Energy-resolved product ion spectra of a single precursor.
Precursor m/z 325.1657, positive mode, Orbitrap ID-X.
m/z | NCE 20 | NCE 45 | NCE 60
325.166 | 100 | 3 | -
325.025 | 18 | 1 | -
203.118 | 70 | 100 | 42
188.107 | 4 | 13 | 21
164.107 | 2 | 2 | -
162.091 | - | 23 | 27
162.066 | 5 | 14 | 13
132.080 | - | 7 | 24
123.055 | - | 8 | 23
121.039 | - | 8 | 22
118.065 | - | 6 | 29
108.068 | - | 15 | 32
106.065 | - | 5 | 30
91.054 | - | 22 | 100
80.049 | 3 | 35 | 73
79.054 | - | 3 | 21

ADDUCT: [M+H]+
FORMULA: C18H20N4O2
SMILES: CC(=NNC(=O)c1cccnc1)c1ccc(N2CCOCC2)cc1
NAME: N'-{1-[4-(4-morpholinyl)phenyl]ethylidene}nicotinohydrazide
